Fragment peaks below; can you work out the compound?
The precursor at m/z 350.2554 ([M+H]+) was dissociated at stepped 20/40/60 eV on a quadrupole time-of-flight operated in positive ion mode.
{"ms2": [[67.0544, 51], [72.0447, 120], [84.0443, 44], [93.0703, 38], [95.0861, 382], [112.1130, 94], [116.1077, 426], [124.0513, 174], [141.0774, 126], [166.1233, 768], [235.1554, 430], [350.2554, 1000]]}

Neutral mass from [M+H]+: 350.2554 - 1.0073 = 349.2481 Da.
Against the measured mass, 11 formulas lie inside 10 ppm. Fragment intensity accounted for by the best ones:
C18H31N5O2 +1.0 ppm, 100%
C15H32FN5O3 -2.3 ppm, 78%
C16H36N3O3P -3.7 ppm, 63%
C16H30F3N5 +8.0 ppm, 84%
C18H36FNO2S +8.7 ppm, 92%
Given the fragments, C18H31N5O2 is the most plausible formula (+1.0 ppm; RDBE 6).
Assigned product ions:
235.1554 C12H19N4O+, loss of C6H13NO
166.1233 C10H16NO+, loss of C8H16N4O
124.0513 C5H6N3O+, loss of C13H26N2O
116.1077 C6H14NO+, loss of C12H18N4O
95.0861 C7H11+, loss of C11H21N5O2
Substructures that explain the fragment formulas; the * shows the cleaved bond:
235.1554 *C1(CNC(=O)CCn2cncn2)CCCCC1
166.1233 *CCC(=O)NCC1(*)CCCCC1
124.0513 *C(=O)CCn1cncn1
116.1077 *N1CCOC(C)(C)C1
Record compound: N-{[1-(2,2-dimethylmorpholin-4-yl)cyclohexyl]methyl}-3-(1H-1,2,4-triazol-1-yl)propanamide [C18H31N5O2] CC1(C)CN(C2(CNC(=O)CCn3cncn3)CCCCC2)CCO1
